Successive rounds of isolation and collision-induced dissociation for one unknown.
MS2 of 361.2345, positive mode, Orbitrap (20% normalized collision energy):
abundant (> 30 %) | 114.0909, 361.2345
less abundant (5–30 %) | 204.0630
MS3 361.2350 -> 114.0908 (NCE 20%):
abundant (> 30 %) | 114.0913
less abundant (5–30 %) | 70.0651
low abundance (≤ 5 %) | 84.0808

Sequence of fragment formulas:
C18H29N6O2+ -(C12H17N5O)-> C6H12NO+
- How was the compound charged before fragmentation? [M+H]+
- Top-ranked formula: C18H28N6O2
- Can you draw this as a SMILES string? Cn1cc(C(=O)Nc2cnn(CCN3CCOCC3)c2)c(C(C)(C)C)n1
- Compound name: 3-tert-butyl-1-methyl-N-{1-[2-(morpholin-4-yl)ethyl]-1H-pyrazol-4-yl}-1H-pyrazole-4-carboxamide
